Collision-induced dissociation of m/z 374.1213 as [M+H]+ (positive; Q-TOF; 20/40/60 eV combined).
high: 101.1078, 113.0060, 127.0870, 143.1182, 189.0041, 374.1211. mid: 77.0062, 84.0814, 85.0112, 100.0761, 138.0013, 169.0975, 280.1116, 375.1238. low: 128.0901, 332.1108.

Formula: C15H23N3O4S2
Smiles: CCS(=O)(=O)c1ccc(CNC(=O)N2CCCN(C(C)=O)CC2)s1
Name: 4-acetyl-N-{[5-(ethanesulfonyl)thiophen-2-yl]methyl}-1,4-diazepane-1-carboxamide
